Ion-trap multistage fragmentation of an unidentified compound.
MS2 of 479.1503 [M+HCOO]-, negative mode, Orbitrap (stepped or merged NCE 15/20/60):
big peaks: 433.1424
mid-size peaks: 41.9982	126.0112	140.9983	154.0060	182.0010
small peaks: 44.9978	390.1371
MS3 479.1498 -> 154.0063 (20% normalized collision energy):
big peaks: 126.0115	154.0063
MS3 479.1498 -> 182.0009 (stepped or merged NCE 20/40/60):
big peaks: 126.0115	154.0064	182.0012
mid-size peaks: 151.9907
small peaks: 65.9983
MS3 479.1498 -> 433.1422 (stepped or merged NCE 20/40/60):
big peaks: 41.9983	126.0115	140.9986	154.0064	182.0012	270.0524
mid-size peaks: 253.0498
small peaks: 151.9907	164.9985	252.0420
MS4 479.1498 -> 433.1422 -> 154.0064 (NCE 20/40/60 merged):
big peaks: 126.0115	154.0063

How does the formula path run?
C22H25ClFN4O5- -(C15H20FN3O4)-> C7H5ClNO-
C22H25ClFN4O5- -(CH2O2)-> C21H23ClFN4O3- -(C14H18FN3O2)-> C7H5ClNO-
{"formula": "C21H24ClFN4O3", "smiles": "CC1CN(Cc2ccc(F)cc2)CCN1C(=O)COc1ccc(Cl)cc1NC(N)=O"}
